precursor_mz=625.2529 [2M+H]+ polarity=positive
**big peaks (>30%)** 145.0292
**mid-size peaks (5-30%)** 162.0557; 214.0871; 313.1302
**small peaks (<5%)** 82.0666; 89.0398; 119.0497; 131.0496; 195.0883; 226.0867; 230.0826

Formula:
C16H16N4O3
Formula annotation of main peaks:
313.1302 C16H17N4O3+, 230.0826 C13H12NO3+, 226.0867 C14H12NO2+, 214.0871 C13H12NO2+, 162.0557 C9H8NO2+, 145.0292 C9H5O2+
Predicted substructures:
amide; alcohol; benzene ring; pyrrolidine; furan
Any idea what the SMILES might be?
O=C(c1cc2ccccc2o1)N1CCC(O)(Cn2ccnn2)C1
Which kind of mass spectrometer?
Bruker timsTOF Pro 2
Which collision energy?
60 eV
CCS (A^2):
227.0
